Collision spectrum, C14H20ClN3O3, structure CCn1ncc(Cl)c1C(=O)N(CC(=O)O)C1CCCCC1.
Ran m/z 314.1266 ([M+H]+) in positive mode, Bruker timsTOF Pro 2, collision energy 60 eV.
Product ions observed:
**S, 30-100%** 128.985
**M, 5-30%** 72.985 103.006
**W, 0-5%** 75.996
